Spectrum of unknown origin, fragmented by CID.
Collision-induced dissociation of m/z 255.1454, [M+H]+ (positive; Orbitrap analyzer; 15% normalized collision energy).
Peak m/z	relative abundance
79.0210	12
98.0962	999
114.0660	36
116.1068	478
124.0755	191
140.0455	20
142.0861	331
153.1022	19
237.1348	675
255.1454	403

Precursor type [M+H]+; M(neutral) = 255.1454 - 1.0073 = 254.1381 Da.
Within 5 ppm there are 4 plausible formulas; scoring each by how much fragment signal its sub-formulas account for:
C11H18N4O3 +0.9 ppm, 100%
C8H19FN4O4 -3.6 ppm, 78%
C6H19ClN8O +4.3 ppm, 79%
Anyone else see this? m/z 142.0861 fits C7H12NO2+ from C11H18N4O3 but nothing from C6H19ClN8O.
Most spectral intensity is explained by C11H18N4O3; it sits at +0.9 ppm with RDBE 5.
Product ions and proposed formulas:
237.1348 C11H17N4O2+, loss of water (H2O)
142.0861 C7H12NO2+, loss of C4H7N3O
124.0755 C7H10NO+, loss of C4H9N3O2
116.1068 C6H14NO+, loss of C5H5N3O2
98.0962 C6H12N+, loss of C5H7N3O3
Q: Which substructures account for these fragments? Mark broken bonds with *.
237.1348 *C1(C)CCCN(C(=O)NCc2noc(C)n2)C1
142.0861 *C(=O)N1CCCC(C)(O)C1
124.0755 *C(=O)N1CCCC(*)(C)C1
116.1068 *N1CCCC(C)(O)C1
Candidate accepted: O=C(NCc1noc(C)n1)N1CCCC(C)(O)C1, C11H18N4O3.
